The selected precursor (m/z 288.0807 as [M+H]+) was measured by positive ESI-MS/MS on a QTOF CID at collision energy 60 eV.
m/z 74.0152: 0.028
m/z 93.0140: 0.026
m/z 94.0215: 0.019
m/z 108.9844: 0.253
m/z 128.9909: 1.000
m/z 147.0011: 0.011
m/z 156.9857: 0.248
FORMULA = C13H15ClFNO3
FRAGMENTS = 156.9857 C7H3ClFO+, 128.9909 C6H3ClF+, 108.9844 C6H2Cl+
GROUPS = carboxylic acid, amide, benzene ring, aryl fluoride, aryl chloride
SMILES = CC(C)N(CCC(=O)O)C(=O)c1ccc(F)c(Cl)c1
NAME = 3-[1-(3-chloro-4-fluorophenyl)-N-(propan-2-yl)formamido]propanoic acid
